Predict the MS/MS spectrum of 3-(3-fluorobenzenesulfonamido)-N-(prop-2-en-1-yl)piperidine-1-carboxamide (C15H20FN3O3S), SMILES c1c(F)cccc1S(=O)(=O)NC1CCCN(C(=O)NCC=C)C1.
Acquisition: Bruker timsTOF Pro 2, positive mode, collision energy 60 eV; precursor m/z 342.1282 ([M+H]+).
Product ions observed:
strong (>30%): 84.0808 95.0293
medium (5-30%): 74.0151 75.0231
weak (<5%): 67.0545 82.0657 125.0706
